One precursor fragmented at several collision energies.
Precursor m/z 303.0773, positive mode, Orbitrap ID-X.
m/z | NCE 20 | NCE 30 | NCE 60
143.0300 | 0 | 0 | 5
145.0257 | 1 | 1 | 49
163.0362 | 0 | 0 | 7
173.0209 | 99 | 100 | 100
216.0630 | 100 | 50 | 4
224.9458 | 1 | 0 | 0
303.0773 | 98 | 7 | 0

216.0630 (C10H9F3NO+) rules the low-energy spectrum, and 173.0209 (C8H4F3O+) rules the high-energy one.
- So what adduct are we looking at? [M+H]+
- Major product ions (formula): 216.0630 C10H9F3NO+; 173.0209 C8H4F3O+; 145.0257 C7H4F3+
- MolecularFormula: C13H13F3N2OS
- Can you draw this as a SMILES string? FC(F)(F)c1ccc(C(=O)N2CCN=C2SCC)cc1
